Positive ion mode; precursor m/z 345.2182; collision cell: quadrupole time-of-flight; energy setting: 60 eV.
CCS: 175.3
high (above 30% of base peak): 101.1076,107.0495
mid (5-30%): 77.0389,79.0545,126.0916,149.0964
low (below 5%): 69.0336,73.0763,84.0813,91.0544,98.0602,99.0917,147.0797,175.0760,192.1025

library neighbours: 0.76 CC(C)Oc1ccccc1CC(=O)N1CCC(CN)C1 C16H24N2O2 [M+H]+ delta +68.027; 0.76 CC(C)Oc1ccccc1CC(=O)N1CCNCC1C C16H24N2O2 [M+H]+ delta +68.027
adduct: [M+H]+
neutral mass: 344.2100
formula: C20H28N2O3
fragments: 149.0964 C10H13O+, 126.0916 C7H12NO+, 107.0495 C7H7O+, 101.1076 C5H13N2+, 79.0545 C6H7+, 77.0389 C6H5+
rdbe: 8
smiles: CC(C)Oc1cccc(CC(=O)N2CCCN(C(=O)C3CC3)CC2)c1
name: 1-(4-cyclopropanecarbonyl-1,4-diazepan-1-yl)-2-[3-(propan-2-yloxy)phenyl]ethan-1-one
